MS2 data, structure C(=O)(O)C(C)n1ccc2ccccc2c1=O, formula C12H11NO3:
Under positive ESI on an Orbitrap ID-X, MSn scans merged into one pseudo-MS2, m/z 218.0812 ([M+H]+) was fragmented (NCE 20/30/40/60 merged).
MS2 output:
strong, >30%: 128.0493 [C9H6N+]; 146.0599 [C9H8NO+]; 172.0757 [C11H10NO+]
medium, 5-30%: 51.0229; 75.0229; 77.0385 [C6H5+]; 91.0541; 95.0491; 119.0491; 200.0706 [C12H10NO2+]; 218.0813 [C12H12NO3+]
weak, <5%: 101.0385; 104.0494; 130.0399
